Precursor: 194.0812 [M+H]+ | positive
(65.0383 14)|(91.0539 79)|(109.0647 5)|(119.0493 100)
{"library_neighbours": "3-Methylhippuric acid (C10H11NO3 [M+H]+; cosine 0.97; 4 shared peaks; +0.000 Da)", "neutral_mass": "193.0739", "formula": "C10H11NO3", "precursor_ion": "C10H12NO3+", "neutral_losses": "C2H5NO2 (glycine) to 119.0493", "class": "Benzene and substituted derivatives / Benzoic acids and derivatives", "groups": "carboxylic acid, amide, benzene ring", "smiles": "Cc1ccccc1C(=O)NCC(=O)O", "name": "2-Methylhippuric acid", "instrument": "Orbitrap ID-X", "collision_energy": "NCE 15/20/60 merged"}
